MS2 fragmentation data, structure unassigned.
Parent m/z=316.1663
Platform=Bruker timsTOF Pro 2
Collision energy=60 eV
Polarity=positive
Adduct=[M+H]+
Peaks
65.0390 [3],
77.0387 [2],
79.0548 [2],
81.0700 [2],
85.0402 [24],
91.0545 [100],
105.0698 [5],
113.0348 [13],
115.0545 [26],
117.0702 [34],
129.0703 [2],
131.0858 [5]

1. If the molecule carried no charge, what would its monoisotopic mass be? 315.1583
2. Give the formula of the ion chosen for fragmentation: C17H22N3O3+
3. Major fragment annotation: 117.0702 C9H9+; 115.0545 C9H7+; 113.0348 C4H5N2O2+; 91.0545 C7H7+; 85.0402 C3H5N2O+
4. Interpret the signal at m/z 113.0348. C4H5N2O2+
5. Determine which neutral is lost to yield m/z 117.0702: C8H13N3O3
6. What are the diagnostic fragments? 91.0545 = benzyl/tropylium, 77.0387 = phenyl
7. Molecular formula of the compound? C17H21N3O3
8. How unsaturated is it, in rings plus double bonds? 9
9. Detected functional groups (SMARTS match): amide; imide; urea; benzene ring; pyrrolidine
10. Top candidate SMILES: O=C1CNC(=O)N1CC(=O)N1CCCC1CCc1ccccc1
